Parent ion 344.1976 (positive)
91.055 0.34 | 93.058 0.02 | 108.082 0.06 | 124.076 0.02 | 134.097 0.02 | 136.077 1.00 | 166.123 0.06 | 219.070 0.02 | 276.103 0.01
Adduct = [M+H]+
Formula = C19H25N3O3
Diagnostic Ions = 91.055 = benzyl/tropylium
Smiles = c1(C)cc(C)c(CNC(=O)N(CCOC)Cc2ccccc2)c(=O)[nH]1
Instrument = Bruker timsTOF Pro 2
Collision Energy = 40 eV
Ccs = 182.2
